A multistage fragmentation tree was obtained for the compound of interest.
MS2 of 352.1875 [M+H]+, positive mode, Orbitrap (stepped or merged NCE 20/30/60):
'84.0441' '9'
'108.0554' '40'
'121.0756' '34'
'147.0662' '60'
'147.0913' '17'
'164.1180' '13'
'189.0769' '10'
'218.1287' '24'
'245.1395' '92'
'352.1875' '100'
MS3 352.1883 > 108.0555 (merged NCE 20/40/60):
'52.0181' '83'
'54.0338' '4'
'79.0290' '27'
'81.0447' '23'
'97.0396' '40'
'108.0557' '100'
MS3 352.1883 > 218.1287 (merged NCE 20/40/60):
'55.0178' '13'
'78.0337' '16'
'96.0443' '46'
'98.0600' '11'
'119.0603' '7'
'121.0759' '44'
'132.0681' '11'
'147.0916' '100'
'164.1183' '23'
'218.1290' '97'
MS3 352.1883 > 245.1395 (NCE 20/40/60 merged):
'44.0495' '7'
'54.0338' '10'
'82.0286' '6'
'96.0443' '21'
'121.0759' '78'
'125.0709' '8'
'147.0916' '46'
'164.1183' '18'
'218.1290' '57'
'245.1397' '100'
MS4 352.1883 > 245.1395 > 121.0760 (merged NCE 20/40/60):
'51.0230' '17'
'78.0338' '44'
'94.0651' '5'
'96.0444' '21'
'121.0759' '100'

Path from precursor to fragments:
C18H22N7O+ -(C6H6N4)-> C12H16N3O+
C18H22N7O+ -(C5H5N3)-> C13H17N4O+ -(C6H8N2O)-> C7H9N2+
FORMULA: C18H21N7O
SMILES: O=C(CCNc1cnc2cnccn12)N1CCN(c2ccccn2)CC1
NAME: 3-({IMIDAZO[1,2-A]PYRAZIN-3-YL}AMINO)-1-[4-(PYRIDIN-2-YL)PIPERAZIN-1-YL]PROPAN-1-ONE
